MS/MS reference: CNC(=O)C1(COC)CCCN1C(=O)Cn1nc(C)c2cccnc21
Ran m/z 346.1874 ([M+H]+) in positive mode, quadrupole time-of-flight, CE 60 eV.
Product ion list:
146.072 / 100; 92.050 / 19; 119.061 / 19
114.092 / 14; 117.058 / 12; 118.053 / 11
129.045 / 7; 91.055 / 7; 102.035 / 7
126.092 / 6; 82.066 / 6; 110.061 / 2
105.045 / 2
